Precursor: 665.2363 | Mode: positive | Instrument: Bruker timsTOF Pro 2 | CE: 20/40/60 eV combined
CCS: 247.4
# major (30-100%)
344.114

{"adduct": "[2M+Na]+", "formula": "C14H16FN5O3", "precursor_ion": "C28H32F2N10NaO6+"}
